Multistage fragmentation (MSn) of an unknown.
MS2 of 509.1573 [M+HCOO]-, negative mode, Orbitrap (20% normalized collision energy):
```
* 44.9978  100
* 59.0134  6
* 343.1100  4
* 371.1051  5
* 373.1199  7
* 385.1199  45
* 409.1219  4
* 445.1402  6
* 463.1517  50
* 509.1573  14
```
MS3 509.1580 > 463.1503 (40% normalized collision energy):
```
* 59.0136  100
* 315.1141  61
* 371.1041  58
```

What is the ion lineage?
C25H30ClO9- -(CH2O2)-> C24H28ClO7-
Which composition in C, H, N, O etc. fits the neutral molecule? C24H29ClO7. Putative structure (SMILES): OCC1OC(c2ccc(Cl)c(Cc3ccc(OCCOC4CC4)cc3)c2)C(O)C(O)C1O. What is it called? Bexagliflozin.
